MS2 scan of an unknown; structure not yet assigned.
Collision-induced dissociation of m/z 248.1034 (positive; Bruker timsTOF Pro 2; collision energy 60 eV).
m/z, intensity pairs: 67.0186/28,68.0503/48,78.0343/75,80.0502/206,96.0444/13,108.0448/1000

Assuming [M+H]+, subtracting the adduct gives 248.1034 - 1.0073 = 247.0961 Da for the neutral.
Of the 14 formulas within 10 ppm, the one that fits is C12H13N3O3 (+1.7 ppm, RDBE 8).
Interpreting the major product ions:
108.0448 C6H6NO+, loss of C6H8N2O2
80.0502 C5H6N+, loss of C7H8N2O3
78.0343 C5H4N+, loss of C7H10N2O3
68.0503 C4H6N+, loss of C8H8N2O3
This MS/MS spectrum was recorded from Cc1[nH]ccc1C(=O)N1CC2C(=O)NC(=O)C2C1, which has the formula C12H13N3O3.
